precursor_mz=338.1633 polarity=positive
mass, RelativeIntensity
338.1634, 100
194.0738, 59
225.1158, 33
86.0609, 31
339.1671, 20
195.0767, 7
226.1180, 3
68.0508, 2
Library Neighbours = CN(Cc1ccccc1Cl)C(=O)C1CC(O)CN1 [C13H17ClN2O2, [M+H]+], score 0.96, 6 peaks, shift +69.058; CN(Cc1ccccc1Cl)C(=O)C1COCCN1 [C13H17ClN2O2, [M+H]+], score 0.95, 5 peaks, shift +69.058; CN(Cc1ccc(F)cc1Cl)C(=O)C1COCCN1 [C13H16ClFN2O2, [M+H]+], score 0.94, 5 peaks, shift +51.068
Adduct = [M+H]+
Formula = C17H24ClN3O2
Fragments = 225.1158 C12H18ClN2+, 194.0738 C11H13ClN+, 86.0609 C4H8NO+
Smiles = CN(C(=O)C1CC(O)CN1)C1CCN(c2ccc(Cl)cc2)CC1
Instrument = Bruker timsTOF Pro 2
Collision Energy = 20 eV
Ccs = 189.5
